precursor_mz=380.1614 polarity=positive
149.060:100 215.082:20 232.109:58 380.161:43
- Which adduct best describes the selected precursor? [M+H]+
- Formula: C21H21N3O4
- Top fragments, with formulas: 232.109 C12H14N3O2+, 215.082 C12H11N2O2+, 149.060 C9H9O2+
- Can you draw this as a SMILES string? CC(NC(=O)CCCc1nc2ccccc2c(=O)[nH]1)c1ccc2c(c1)OCO2
- MS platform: Bruker timsTOF Pro 2
- Which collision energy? 20 eV
- Collision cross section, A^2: 187.0
